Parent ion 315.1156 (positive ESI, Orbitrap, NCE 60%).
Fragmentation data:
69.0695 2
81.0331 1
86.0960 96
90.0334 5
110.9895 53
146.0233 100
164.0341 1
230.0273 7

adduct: [M+H]+
formula: C17H18N2O2S
smiles: O=C(Nc1ccccc1C(=O)N1CCCCC1)c1cccs1
name: N-[2-(1-piperidinylcarbonyl)phenyl]-2-thiophenecarboxamide
